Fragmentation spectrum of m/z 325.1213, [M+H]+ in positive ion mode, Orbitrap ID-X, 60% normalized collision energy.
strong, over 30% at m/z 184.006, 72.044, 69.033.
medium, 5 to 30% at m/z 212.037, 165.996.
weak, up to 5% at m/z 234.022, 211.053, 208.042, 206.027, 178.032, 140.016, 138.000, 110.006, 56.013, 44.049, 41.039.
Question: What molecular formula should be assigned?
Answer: C15H20N2O4S
Question: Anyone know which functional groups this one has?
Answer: ester; amide; thiophene
Question: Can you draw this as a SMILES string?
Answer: CCOC(=O)c1c(NC(=O)C2CC2)sc(C(=O)N(C)C)c1C
